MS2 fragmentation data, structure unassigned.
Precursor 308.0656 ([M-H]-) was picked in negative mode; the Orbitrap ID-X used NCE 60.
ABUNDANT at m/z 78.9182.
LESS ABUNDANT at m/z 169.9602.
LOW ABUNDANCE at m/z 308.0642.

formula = C15H20BrNO
rdbe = 6
smiles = O=C(CCC1CCCCC1)Nc1cccc(Br)c1
